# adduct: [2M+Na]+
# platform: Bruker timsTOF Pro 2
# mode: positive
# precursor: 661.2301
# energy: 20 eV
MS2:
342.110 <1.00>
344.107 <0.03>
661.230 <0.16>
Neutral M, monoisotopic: 319.1200. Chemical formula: C15H18ClN5O.
